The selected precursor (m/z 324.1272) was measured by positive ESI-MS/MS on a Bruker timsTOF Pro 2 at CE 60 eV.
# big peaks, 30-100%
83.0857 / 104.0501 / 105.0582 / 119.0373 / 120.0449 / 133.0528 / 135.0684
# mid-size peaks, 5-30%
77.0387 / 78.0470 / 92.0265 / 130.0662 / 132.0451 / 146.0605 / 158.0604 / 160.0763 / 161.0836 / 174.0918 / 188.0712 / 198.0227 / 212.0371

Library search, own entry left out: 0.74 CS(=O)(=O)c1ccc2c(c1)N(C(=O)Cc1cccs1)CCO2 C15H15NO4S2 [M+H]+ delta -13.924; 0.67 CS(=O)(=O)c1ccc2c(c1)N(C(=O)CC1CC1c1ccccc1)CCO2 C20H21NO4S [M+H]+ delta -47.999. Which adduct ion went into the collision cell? [M+H]+. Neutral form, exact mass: 323.1191. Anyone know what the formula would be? C16H21NO4S. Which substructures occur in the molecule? amide; sulfone; benzene ring. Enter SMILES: C=C(C)CC(C)C(=O)N1CCOc2ccc(S(C)(=O)=O)cc21.
